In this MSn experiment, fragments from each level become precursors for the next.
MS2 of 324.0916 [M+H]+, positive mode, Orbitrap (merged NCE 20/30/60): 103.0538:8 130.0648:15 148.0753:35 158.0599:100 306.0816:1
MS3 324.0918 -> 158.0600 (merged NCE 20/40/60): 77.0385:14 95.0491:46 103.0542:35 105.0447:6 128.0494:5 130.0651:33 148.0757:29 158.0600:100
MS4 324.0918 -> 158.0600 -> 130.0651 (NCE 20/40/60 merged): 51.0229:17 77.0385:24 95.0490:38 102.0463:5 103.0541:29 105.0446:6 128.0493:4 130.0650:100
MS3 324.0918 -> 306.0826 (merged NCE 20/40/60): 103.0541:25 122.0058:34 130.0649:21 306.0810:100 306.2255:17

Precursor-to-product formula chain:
C16H14N5OS+ -(C6H6N4S)-> C10H8NO+ -(CO)-> C9H8N+
C16H14N5OS+ -(H2O)-> C16H12N5S+
Question: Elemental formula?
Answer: C16H13N5OS
Question: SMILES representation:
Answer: Cn1ccc2c(C(=O)Nc3cn[nH]c3-c3nccs3)cccc21
